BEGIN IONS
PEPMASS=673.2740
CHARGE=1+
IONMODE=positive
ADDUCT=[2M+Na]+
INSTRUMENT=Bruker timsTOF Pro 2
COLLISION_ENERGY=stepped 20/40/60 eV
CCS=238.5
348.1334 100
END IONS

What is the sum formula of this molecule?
C18H19N3O3
